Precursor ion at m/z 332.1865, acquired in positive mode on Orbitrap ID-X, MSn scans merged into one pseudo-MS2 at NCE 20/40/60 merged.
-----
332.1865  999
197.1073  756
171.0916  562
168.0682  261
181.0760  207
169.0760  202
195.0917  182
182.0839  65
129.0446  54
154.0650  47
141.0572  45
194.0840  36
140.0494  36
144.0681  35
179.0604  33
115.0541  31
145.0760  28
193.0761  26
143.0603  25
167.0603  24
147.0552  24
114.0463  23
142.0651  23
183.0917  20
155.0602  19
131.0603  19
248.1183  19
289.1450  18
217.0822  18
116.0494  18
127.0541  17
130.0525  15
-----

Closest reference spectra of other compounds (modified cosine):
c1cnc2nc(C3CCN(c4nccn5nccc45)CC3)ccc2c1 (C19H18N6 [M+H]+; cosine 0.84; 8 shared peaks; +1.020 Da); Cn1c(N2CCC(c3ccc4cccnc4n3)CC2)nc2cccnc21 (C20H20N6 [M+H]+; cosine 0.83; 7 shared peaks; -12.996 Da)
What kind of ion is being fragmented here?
[M+H]+
Formulas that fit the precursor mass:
C16H26FNO5 (-0.8 ppm), C20H21N5 (-1.4 ppm), C10H27FN5O4P (+2.3 ppm); 14 CHNOPSFCl formulas within 5 ppm
Proposed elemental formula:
C20H21N5
Exercise: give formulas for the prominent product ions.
197.1073 C13H13N2+; 195.0917 C13H11N2+; 182.0839 C12H10N2+; 181.0760 C12H9N2+; 171.0916 C11H11N2+; 169.0760 C11H9N2+; 168.0682 C11H8N2+; 129.0446 C8H5N2+
Moieties:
pyridine; piperidine; pyrimidine
Can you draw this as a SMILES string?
c1cnc2nc(C3CCN(c4ccnc(C5CC5)n4)CC3)ccc2c1
